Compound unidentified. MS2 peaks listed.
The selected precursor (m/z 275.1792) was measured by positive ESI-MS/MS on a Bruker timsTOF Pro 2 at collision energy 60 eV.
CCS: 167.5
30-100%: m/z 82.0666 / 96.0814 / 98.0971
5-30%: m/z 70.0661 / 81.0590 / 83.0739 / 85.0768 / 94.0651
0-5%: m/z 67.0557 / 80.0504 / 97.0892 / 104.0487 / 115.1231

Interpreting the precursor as [M+H]+ gives M = 275.1792 - 1.0073, i.e. 274.1719 Da.
Against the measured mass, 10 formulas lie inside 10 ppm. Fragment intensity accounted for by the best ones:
C11H20F2N6 +0.6 ppm, 99%
C13H26N2O2S +1.5 ppm, 99%
C8H21F3N6O -3.5 ppm, 5%
C14H27O3P +7.8 ppm, 2%
C13H23FN2O3 +9.7 ppm, 99%
The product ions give C13H26N2O2S and C11H20F2N6 the same support; formula: C13H26N2O2S (+1.5 ppm, RDBE 2).
Assign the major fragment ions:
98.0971 C6H12N+, loss of C7H15NO2S
96.0814 C6H10N+, loss of C7H17NO2S
94.0651 C6H8N+, loss of C7H19NO2S
85.0768 C4H9N2+, loss of C9H18O2S
83.0739 C5H9N+, loss of C8H18NO2S
82.0666 C5H8N+, loss of C8H19NO2S
81.0590 C5H7N+, loss of C8H20NO2S
70.0661 C4H8N+, loss of C9H19NO2S
Substructure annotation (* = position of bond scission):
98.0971 *C1CCN(C)CC1
96.0814 *C1CCN(C)CC1
83.0739 *C1CCN(*)CC1
82.0666 *C1CCN(*)CC1
Formula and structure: C13H26N2O2S; CN1CCC(NS(=O)(=O)CC2CCCCC2)CC1
